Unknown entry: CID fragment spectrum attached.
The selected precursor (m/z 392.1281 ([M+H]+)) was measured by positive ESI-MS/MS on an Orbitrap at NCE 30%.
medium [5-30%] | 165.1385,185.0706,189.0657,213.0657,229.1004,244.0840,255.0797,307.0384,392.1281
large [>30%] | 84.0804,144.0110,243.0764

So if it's [M+H]+, the molecule itself is 392.1281 - 1.0073 = 391.1208 Da.
Taking C18H21N3O5S from the 66 candidates at 5 ppm (+1.6 ppm error, RDBE 10).
Fragment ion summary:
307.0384 C13H11N2O5S+, loss of piperidine (C5H11N)
255.0797 C11H15N2O3S+, loss of C7H7NO2
243.0764 C13H11N2O3+, loss of C5H11NO2S
229.1004 C10H17N2O2S+, loss of C8H5NO3
213.0657 C12H9N2O2+, loss of C6H13NO3S
144.0110 C5H6NO2S+, loss of C13H16N2O3
84.0804 C5H10N+, loss of C13H12N2O5S; tetrahydropyridinium (piperidine type)
For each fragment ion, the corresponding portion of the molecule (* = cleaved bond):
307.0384 *S(=O)(=O)c1cc(C(=O)Nc2ccc3c(c2)OCO3)n(C)c1
255.0797 *C(=O)c1cc(S(=O)(=O)N2CCCCC2)cn1C
243.0764 *c1cc(C(=O)Nc2ccc3c(c2)OCO3)n(C)c1
229.1004 *c1cc(S(=O)(=O)N2CCCCC2)cn1C
Assigned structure Cn1cc(S(=O)(=O)N2CCCCC2)cc1C(=O)Nc1ccc2c(c1)OCO2; molecular formula C18H21N3O5S.
